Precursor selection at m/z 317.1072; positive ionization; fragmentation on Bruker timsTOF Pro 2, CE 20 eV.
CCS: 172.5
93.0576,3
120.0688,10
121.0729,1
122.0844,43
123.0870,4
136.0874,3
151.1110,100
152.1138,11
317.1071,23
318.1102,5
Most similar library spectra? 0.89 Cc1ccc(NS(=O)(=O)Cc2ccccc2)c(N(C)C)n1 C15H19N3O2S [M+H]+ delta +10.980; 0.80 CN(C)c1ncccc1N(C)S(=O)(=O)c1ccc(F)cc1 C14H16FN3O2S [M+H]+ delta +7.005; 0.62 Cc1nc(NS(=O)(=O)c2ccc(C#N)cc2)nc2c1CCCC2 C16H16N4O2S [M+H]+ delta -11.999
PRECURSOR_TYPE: [M+H]+
Mass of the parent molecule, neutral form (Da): 316.0994
Determine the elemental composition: C15H16N4O2S
Main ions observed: 136.0874 C7H10N3+; 122.0844 C7H10N2+; 120.0688 C7H8N2+
Give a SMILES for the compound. CN(c1cccnc1N(C)C)S(=O)(=O)c1ccc(C#N)cc1
